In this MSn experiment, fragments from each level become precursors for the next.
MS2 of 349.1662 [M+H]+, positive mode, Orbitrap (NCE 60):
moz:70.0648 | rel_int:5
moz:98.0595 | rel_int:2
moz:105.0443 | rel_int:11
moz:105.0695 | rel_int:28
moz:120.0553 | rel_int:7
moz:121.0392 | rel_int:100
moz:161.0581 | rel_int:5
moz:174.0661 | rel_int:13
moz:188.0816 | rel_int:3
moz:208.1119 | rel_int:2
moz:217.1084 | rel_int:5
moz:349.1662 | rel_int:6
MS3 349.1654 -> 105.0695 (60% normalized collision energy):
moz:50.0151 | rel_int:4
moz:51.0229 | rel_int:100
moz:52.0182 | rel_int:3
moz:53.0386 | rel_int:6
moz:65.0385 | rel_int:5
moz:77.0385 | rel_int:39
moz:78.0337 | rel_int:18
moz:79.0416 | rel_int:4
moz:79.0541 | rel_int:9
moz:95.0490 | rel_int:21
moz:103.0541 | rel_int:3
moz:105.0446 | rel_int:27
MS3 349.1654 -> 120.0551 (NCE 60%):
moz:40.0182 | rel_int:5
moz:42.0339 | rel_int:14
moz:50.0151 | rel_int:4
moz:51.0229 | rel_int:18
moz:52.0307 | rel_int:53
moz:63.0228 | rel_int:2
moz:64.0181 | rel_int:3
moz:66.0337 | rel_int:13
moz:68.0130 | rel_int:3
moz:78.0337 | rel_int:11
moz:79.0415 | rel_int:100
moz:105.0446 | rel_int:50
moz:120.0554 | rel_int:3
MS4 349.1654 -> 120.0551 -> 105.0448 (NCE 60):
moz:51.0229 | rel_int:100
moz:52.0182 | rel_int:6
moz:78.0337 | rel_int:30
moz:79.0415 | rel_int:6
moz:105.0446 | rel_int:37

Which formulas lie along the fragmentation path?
C20H21N4O2+ -(C12H12N4O2)-> C8H9+
C20H21N4O2+ -(C14H15NO2)-> C6H6N3+ -(HN)-> C6H5N2+
1. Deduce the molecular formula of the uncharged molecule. C20H20N4O2
2. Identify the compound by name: 2-(2-METHYLPHENYL)-1-{3-[3-(PYRIDIN-4-YL)-1,2,4-OXADIAZOL-5-YL]PYRROLIDIN-1-YL}ETHAN-1-ONE
3. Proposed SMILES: Cc1ccccc1CC(=O)N1CCC(c2nc(-c3ccncc3)no2)C1
